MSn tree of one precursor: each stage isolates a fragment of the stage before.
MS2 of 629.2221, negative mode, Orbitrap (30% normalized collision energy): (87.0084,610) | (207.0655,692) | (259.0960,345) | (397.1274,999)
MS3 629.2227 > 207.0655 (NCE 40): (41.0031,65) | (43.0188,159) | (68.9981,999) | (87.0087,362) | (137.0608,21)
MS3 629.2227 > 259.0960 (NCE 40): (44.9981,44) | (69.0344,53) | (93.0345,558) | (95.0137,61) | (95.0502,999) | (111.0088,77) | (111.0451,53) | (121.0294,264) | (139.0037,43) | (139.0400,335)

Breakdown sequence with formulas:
C32H37O13- -(C21H26O9)-> C11H11O4-
C32H37O13- -(C17H22O9)-> C15H15O4-
Ion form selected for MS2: [M-H]-. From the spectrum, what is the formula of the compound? C32H38O13. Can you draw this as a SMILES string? CC=C1C(OC2OC(CO)C(O)C(O)C2O)OC=C(C(=O)OCCc2ccc(O)cc2)C1CC(=O)OCCc1ccc(O)cc1.
